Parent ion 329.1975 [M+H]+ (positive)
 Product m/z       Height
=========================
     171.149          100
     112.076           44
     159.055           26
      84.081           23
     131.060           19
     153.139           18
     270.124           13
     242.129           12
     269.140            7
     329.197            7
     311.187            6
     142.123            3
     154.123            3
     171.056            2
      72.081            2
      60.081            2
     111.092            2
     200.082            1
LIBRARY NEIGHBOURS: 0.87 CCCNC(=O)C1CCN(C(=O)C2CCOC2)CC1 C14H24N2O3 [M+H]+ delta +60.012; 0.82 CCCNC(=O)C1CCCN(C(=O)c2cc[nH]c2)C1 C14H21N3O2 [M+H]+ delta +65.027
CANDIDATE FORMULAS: C18H24N4O2 (+0.9 ppm), C12H30Cl2N6 (-2.1 ppm), C10H28N6O4S (+2.9 ppm); 16 CHNOPSFCl formulas within 5 ppm
FORMULA: C18H24N4O2
FRAGMENTS: 171.149 C9H19N2O+, 159.055 C9H7N2O+, 112.076 C6H10NO+
DIAGNOSTIC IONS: 84.081 = tetrahydropyridinium (piperidine type)
SMILES: CCCNC(=O)C1CCCN(C(=O)Cc2ccc3cn[nH]c3c2)C1
INSTRUMENT: Orbitrap ID-X
COLLISION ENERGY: NCE 30
